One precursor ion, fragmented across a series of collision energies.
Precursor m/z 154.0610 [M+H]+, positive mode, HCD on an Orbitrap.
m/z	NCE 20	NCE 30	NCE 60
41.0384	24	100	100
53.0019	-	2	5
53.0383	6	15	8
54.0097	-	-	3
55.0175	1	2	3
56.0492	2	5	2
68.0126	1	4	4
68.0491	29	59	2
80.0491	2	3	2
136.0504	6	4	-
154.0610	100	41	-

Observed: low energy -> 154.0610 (C6H8N3O2+) base peak; high energy -> 41.0384 (C3H5+) base peak.
Fragments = 41.0384 C3H5+
Formula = C6H7N3O2
Smiles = C=CCn1cc(C(=O)O)nn1
